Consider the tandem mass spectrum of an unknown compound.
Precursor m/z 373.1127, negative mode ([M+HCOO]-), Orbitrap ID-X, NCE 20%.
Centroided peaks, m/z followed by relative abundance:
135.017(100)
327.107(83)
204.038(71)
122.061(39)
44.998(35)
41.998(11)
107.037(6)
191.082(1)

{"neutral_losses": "CH2O2 (formic acid from the adduct) to 327.107", "formula": "C14H15F3N4O2", "smiles": "FC(F)(F)c1ccn(CCNC(=O)Nc2cccc(OC)c2)n1"}
